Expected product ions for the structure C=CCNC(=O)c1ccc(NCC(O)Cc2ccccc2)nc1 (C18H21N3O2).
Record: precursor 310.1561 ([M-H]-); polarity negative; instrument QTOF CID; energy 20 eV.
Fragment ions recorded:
135.0555 7 C7H7N2O-
161.0749 4
218.0934 100 C11H12N3O2-
292.1465 31 C18H18N3O-
CCS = 185.4
